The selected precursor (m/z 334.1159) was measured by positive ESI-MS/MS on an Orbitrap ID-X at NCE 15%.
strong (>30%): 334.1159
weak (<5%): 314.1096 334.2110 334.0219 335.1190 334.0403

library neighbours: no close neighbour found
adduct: [M+H]+
candidate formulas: C17H14F3N3O (-0.8 ppm), C13H21FN3O2PS (+3.0 ppm), C9H21FN3O7P (-4.5 ppm); 32 CHNOPSFCl formulas within 5 ppm
formula: C17H14F3N3O
rdbe: 11
name: 2-{1H-PYRROLO[2,3-B]PYRIDIN-3-YL}-N-{[4-(TRIFLUOROMETHYL)PHENYL]METHYL}ACETAMIDE
smiles: O=C(Cc1c[nH]c2ncccc12)NCc1ccc(C(F)(F)F)cc1
